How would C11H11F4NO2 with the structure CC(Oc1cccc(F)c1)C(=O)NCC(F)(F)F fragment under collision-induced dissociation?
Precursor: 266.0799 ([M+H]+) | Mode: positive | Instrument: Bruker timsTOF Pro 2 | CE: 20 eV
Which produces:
106.0101 (7, C3H2F2NO+), 111.0606 (4, C7H8F+), 126.0166 (24, C3H3F3NO+), 126.0535 (9, C4H7F3N+), 134.0418 (2, C5H6F2NO+), 139.0558 (100, C8H8FO+), 154.0486 (7, C5H7F3NO+), 155.0552 (4, C5H8F3NO+)
CCS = 153.7
